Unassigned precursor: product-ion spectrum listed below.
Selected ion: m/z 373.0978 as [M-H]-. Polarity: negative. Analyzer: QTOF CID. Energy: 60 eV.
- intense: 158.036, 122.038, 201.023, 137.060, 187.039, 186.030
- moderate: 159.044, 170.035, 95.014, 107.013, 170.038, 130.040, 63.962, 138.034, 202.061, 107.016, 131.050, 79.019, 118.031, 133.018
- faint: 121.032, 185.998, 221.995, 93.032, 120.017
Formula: C17H18N4O4S. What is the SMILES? COc1ccc(S(=O)(=O)Nc2ccn(Cc3ccccn3)n2)cc1OC.
